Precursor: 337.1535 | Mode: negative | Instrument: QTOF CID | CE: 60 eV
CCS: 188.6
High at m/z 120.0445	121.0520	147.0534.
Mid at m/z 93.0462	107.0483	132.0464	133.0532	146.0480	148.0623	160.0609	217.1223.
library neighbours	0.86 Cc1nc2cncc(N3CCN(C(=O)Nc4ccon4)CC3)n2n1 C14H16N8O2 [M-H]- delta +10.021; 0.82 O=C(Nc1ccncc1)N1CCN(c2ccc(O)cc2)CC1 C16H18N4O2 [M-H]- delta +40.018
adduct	[M-H]-
formula	C16H18N8O
fragments	148.0623 C6H6N5-; 133.0532 C6H5N4-; 121.0520 C5H5N4-
smiles	c1cc(NC(=O)N2CCN(c3cncc4nc(C)nn34)CC2)ccn1
name	4-{2-methyl-[1,2,4]triazolo[1,5-a]pyrazin-5-yl}-N-(pyridin-4-yl)piperazine-1-carboxamide
